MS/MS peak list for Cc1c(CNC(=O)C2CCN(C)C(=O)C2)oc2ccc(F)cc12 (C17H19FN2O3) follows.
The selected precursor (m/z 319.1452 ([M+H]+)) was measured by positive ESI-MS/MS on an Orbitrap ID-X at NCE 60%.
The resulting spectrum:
109.045:58[C7H6F+] 115.054:244[C9H7+] 133.045:82[C9H6F+] 135.060:92[C9H8F+] 140.070:23[C7H10NO2+] 163.055:999[C10H8FO+]
